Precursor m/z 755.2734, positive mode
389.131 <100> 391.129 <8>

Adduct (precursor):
[2M+Na]+
Molecular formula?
C18H23FN2O3S
MS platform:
Bruker timsTOF Pro 2
CE:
40 eV
CCS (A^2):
264.2
